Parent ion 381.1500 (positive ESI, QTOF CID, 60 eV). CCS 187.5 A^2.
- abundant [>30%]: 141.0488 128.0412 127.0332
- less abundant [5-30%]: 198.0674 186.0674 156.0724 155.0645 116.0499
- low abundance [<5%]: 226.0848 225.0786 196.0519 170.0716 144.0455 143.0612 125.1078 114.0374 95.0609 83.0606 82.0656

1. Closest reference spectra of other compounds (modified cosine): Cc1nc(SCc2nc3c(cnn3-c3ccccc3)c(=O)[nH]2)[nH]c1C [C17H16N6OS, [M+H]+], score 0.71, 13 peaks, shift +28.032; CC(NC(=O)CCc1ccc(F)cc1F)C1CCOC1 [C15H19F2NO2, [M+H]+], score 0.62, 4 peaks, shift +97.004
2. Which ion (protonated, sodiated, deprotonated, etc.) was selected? [M+H]+
3. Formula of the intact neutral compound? C19H20N6OS
4. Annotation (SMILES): [nH]1c(CSc2ncc(C(C)C)n2C)nc2c(cnn2-c2ccccc2)c1=O
